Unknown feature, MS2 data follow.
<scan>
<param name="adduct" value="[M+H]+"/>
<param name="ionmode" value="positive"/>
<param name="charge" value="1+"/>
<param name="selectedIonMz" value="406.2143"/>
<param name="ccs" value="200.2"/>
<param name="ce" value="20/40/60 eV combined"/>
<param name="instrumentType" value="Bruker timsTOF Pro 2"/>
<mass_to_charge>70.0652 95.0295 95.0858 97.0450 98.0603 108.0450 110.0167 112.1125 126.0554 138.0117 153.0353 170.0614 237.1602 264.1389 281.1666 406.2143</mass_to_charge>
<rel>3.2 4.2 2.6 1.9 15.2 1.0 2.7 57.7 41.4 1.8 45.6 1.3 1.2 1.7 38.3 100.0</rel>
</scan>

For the [M+H]+ case the neutral comes to 406.2143 - 1.0073 = 405.2070 Da.
Taking C21H28FN3O4 from the 80 candidates at 10 ppm (+1.6 ppm error, RDBE 9).
MS2 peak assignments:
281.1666 C15H22FN2O2+, loss of C6H7NO2
153.0353 C8H6FO2+, loss of C13H23N3O2
126.0554 C6H8NO2+, loss of C15H21FN2O2
112.1125 C7H14N+, loss of C14H15FN2O4
98.0603 C5H8NO+, loss of C16H21FN2O3
95.0295 C6H4F+, loss of C15H25N3O4
70.0652 C4H8N+, loss of C17H21FN2O4; pyrrolinium (proline/pyrrolidine immonium)
Substructures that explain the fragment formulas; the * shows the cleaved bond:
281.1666 *N1CC(NC(=O)c2cc(F)ccc2OC)CC(C)(C)C1
153.0353 *C(=O)c1cc(F)ccc1OC
126.0554 *C(=O)CC1CCNC1=O
112.1125 *C1CN(*)CC(C)(C)C1
Record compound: N-{5,5-dimethyl-1-[2-(2-oxopyrrolidin-3-yl)acetyl]piperidin-3-yl}-5-fluoro-2-methoxybenzamide [C21H28FN3O4] C1(CC(=O)N2CC(NC(=O)c3cc(F)ccc3OC)CC(C)(C)C2)CCNC1=O
